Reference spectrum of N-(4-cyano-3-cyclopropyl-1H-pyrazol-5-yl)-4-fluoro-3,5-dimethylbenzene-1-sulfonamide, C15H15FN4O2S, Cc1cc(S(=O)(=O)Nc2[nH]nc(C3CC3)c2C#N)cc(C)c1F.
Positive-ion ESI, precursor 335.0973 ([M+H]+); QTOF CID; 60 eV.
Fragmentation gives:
mass/charge I           Annotation
-----------------------------------
187.054     92
123.061     726         C8H8F+
121.048     120
109.045     190         C7H6F+
105.045     98          C6H5N2+
103.055     750         C8H7+
97.045      195
77.039      999
CCS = 183.8
